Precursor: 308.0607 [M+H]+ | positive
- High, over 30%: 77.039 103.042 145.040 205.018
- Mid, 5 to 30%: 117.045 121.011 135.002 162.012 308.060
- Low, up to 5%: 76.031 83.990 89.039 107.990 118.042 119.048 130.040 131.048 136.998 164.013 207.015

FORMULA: C15H9N5OS
FRAGMENTS: 162.012 C7H4N3S+, 145.040 C8H5N2O+, 77.039 C6H5+
DIAGNOSTIC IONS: 77.039 = phenyl
SMILES: c1cnc2ccc(Sc3nnc(-c4ccccc4)o3)nc2n1
INSTRUMENT: Bruker timsTOF Pro 2
COLLISION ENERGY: stepped 20/40/60 eV
CCS: 166.7
